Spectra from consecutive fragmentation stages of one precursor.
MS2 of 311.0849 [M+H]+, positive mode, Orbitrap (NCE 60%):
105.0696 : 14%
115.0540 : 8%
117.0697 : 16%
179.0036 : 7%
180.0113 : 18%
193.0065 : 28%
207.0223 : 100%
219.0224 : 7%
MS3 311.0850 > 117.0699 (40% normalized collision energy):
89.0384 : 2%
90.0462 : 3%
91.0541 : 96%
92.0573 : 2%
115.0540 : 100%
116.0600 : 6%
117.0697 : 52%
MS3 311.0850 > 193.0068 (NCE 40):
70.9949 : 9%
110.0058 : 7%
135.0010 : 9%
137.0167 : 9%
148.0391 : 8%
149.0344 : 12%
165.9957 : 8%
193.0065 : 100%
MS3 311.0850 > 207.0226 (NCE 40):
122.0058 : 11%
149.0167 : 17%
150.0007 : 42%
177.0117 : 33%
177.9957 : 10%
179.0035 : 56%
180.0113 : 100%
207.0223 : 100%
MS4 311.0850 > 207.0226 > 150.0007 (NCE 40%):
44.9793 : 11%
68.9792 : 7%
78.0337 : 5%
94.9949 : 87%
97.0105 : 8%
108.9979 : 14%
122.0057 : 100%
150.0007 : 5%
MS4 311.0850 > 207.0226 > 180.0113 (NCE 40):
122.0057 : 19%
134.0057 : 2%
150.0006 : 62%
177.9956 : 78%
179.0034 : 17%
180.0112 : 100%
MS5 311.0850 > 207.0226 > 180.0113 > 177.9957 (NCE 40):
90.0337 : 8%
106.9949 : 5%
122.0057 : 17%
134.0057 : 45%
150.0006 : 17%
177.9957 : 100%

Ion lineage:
C17H15N2O2S+ -(C8H6N2O2S)-> C9H9+
C17H15N2O2S+ -(C9H10)-> C8H5N2O2S+
C17H15N2O2S+ -(C8H8)-> C9H7N2O2S+ -(C2H3NO)-> C7H4NOS+
C17H15N2O2S+ -(C8H8)-> C9H7N2O2S+ -(CHN)-> C8H6NO2S+ -(H2)-> C8H4NO2S+
What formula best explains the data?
C17H14N2O2S
Identify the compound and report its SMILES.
c1ccc2c(c1)CCN(c1nc3cc4c(cc3s1)OCO4)C2
